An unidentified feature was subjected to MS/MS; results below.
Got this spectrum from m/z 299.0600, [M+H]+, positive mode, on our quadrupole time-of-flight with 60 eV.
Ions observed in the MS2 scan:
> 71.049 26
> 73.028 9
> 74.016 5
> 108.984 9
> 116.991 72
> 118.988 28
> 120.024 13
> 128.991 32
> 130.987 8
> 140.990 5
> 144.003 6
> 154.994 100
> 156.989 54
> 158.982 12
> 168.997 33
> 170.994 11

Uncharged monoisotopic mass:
298.0520
Give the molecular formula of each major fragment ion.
168.997 C7H3ClFN2+, 128.991 C6H3ClF+, 108.984 C6H2Cl+, 73.028 C3H5O2+, 71.049 C4H7O+
Any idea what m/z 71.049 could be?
C4H7O+
Chemical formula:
C13H12ClFN2O3
Identify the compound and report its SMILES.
COC1(c2nnc(-c3ccc(F)cc3Cl)o2)CCOC1
